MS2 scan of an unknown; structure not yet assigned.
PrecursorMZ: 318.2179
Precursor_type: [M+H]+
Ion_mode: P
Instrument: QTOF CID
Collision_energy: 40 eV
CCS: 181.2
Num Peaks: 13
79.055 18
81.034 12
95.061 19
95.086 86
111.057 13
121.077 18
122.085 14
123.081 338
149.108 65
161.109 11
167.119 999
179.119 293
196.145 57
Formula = C18H27N3O2
Smiles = Cn1ccnc1C1OCCCC1CNC(=O)C=C1CCCCC1
